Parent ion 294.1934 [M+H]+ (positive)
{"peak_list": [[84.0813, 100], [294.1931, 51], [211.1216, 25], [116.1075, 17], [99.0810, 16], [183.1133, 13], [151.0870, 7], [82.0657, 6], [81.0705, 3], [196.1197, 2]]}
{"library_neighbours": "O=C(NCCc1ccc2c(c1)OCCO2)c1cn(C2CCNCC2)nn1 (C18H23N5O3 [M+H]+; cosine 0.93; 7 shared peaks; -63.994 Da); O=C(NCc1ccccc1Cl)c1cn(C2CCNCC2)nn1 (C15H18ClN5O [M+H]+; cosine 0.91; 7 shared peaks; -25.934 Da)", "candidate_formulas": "C13H28ClN3O2 (-3.0 ppm), C14H23N5O2 (+3.2 ppm), C14H31NOS2 (+4.8 ppm), C9H21F2N9 (-9.1 ppm); 9 CHNOPSFCl formulas within 10 ppm", "formula": "C14H23N5O2", "diagnostic_ions": "84.0813 = tetrahydropyridinium (piperidine type)", "groups": "amide, secondary amine, piperidine", "smiles": "C1(n2cc(C(=O)NC(C)C3CCCO3)nn2)CCNCC1", "instrument": "Bruker timsTOF Pro 2", "collision_energy": "20/40/60 eV combined"}
